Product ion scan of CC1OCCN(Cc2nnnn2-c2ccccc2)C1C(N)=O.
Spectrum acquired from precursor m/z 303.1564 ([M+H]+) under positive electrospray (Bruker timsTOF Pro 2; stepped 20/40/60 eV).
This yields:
#	MZ	Intensity (%)	annotation
1	82.0661	5	C5H8N+
2	100.0768	100	C5H10NO+
3	112.0766	10	C6H10NO+
4	129.1031	6	C6H13N2O+
5	131.0614	3
6	157.0980	36	C7H13N2O2+
Ion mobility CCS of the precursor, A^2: 167.2
